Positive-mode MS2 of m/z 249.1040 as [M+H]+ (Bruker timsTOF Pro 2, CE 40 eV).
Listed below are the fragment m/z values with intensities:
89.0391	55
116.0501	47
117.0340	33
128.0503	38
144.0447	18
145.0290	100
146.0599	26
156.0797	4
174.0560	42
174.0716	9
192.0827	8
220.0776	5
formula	C13H13FN2O2
rdbe	8
groups	amide, lactam, benzene ring
name	4-(3-fluoroazetidine-1-carbonyl)-1,2,3,4-tetrahydroisoquinolin-1-one
smiles	O=C1NCC(C(=O)N2CC(F)C2)c2ccccc21
